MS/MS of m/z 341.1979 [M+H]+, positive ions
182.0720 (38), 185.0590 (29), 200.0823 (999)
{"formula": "C19H24N4O2", "groups": "urea, benzene ring, pyrazole", "smiles": "Cn1ncc(NC(=O)N2CCOCC3(CCC3)C2)c1-c1ccccc1", "instrument": "Bruker timsTOF Pro 2", "collision_energy": "40 eV", "ccs": "185.2"}
